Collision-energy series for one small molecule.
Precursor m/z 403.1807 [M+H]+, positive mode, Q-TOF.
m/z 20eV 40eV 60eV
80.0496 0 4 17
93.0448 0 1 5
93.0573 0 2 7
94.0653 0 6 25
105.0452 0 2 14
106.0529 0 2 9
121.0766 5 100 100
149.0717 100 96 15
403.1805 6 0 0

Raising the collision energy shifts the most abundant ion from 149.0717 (C8H9N2O+) to 121.0766 (C7H9N2+).
1. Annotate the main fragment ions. 149.0717 C8H9N2O+; 121.0766 C7H9N2+; 105.0452 C6H5N2+; 80.0496 C5H6N+
2. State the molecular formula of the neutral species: C20H26N4O3S
3. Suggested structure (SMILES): Cc1ccc(C)c(S(=O)(=O)N2CCN(C(=O)c3cnn(C)c3C3CC3)CC2)c1
